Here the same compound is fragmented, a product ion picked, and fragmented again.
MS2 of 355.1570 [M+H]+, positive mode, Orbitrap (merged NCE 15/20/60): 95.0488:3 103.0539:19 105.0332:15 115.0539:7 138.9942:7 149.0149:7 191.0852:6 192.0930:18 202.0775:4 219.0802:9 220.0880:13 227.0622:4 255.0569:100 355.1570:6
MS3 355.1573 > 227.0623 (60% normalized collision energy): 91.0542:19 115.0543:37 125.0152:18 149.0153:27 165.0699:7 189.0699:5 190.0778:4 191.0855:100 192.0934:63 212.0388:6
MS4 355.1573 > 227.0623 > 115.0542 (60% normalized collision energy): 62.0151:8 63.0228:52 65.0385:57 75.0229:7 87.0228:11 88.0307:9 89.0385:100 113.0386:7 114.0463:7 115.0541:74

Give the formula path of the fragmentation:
C21H24ClN2O+ -(C6H12N2O)-> C15H12Cl+ -(C6H5Cl)-> C9H7+
Composition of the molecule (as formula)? C21H23ClN2O. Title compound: 1-(8-chloro-4-phenyl-2,3-dihydro-1-benzoxepin-5-yl)-4-methylpiperazine. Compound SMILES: CN1CCN(C2=C(c3ccccc3)CCOc3cc(Cl)ccc32)CC1.
